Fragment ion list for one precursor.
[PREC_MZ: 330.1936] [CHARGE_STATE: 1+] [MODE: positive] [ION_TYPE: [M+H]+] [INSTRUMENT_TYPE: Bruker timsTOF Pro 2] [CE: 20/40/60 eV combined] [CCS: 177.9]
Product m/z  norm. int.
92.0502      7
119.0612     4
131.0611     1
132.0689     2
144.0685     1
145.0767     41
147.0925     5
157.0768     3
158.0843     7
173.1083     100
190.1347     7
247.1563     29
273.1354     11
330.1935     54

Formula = C17H23N5O2
Name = 2-[(cyclopropylcarbamoyl)amino]-N-[1-(1-ethyl-1H-1,3-benzodiazol-2-yl)ethyl]acetamide
Smiles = CCn1c(C(C)NC(=O)CNC(=O)NC2CC2)nc2ccccc21
